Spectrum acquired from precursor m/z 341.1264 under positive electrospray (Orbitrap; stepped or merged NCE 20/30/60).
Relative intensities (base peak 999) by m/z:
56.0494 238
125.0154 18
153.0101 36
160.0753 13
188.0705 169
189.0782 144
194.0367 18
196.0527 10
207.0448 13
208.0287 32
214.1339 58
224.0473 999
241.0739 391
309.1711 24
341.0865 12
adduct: [M+H]+
formula: C16H21ClN2O4
smiles: CC(C)(C)OC(=O)NCCN1Cc2cc(Cl)ccc2OCC1=O
